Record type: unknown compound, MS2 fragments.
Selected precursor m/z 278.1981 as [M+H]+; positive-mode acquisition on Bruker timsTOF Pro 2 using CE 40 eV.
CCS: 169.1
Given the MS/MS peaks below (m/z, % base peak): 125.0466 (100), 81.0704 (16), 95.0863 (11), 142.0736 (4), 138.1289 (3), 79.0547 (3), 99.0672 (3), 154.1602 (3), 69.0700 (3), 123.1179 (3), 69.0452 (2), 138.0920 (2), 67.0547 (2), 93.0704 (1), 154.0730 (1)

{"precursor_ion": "C14H24N5O+", "fragments": "142.0736 C4H8N5O+; 138.1289 C9H16N+; 125.0466 C4H5N4O+; 95.0863 C7H11+; 81.0704 C6H9+; 79.0547 C6H7+", "formula": "C14H23N5O", "rdbe": "6", "groups": "urea", "smiles": "CC(C)C1N(C(=O)Nc2cn(C)nn2)CC12CCCC2"}
